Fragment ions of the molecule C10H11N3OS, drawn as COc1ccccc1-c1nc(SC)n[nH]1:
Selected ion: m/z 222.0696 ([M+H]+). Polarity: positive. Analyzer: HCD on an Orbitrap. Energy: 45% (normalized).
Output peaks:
<43.029, 33>|<89.016, 100>|<107.049, 25>|<145.052, 85>|<162.066, 42>|<174.066, 26>|<206.038, 33>|<207.046, 99>
